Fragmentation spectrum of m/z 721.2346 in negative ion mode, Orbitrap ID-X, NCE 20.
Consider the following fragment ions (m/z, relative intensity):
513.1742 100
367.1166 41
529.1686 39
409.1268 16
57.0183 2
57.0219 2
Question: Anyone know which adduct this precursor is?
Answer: [M+HCOO]-
Question: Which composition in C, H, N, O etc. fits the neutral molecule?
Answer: C33H40O15
Question: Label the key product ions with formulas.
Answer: 513.1742 C27H29O10-
Question: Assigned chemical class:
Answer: Phenylpropanoids and polyketides > Flavonoids > Flavonoid glycosides
Question: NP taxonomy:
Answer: Shikimates and Phenylpropanoids / Flavonoids
Question: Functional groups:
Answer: phenol, alcohol, methoxy, glycoside, benzene ring, prenyl
Question: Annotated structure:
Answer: COc1ccc(-c2oc3c(CC=C(C)C)c(OC4OC(CO)C(O)C(O)C4O)cc(O)c3c(=O)c2OC2OC(C)C(O)C(O)C2O)cc1
Question: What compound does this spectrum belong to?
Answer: Icariin
Question: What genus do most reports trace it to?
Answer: Epimedium
